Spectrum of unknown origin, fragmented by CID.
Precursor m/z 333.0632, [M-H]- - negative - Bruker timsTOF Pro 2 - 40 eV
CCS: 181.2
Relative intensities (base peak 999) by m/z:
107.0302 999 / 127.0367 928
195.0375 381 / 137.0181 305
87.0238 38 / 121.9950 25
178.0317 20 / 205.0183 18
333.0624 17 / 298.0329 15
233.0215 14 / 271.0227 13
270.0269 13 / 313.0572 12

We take [M-H]-, so the intact neutral weighs 333.0632 + 1.0073 = 334.0705 Da.
100 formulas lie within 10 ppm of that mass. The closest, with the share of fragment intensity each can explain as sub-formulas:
C9H12ClFN8O3 0.0 ppm, 100%
C15H12F2N4OS +1.5 ppm, 100%
C12H13F3N4O2S -2.0 ppm, 100%
Peak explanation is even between C15H12F2N4OS and C9H12ClFN8O3. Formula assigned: C15H12F2N4OS (+1.5 ppm, RDBE 11).
What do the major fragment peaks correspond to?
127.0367 C7H5F2-, loss of C8H6N4OS
107.0302 C7H4F-, loss of C8H7FN4OS
87.0238 C7H3-, loss of C8H8F2N4OS
Explained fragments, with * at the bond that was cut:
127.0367 *c1cc(F)c(C)cc1F
The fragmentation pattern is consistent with Cc1cc(F)c(C(=O)Nc2nc(-c3cnn(C)c3)cs2)cc1F, formula C15H12F2N4OS.
